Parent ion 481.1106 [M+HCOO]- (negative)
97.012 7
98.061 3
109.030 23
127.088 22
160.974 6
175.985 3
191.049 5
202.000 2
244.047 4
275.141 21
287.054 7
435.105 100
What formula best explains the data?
C20H24N2O5S2
NEUTRAL_LOSSES:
CH2O2 (formic acid from the adduct) to 435.105
Sum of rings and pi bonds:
10
Identify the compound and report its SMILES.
c1cccc2c1OC(CNC(=O)C1CCCN(S(=O)(=O)c3ccc(C)s3)C1)CO2
Instrument:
Bruker timsTOF Pro 2
Which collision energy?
stepped 20/40/60 eV
Collision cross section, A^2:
208.9
